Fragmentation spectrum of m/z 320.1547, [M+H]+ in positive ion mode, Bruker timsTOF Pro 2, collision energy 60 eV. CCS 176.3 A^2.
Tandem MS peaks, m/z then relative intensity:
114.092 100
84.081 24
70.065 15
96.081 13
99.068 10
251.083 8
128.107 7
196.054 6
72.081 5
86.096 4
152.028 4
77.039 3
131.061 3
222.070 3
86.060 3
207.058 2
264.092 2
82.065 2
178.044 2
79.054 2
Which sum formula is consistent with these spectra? C15H21N5OS. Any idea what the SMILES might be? Cc1ccc(-n2nnnc2SCCN2CCOC(C)C2)cc1.
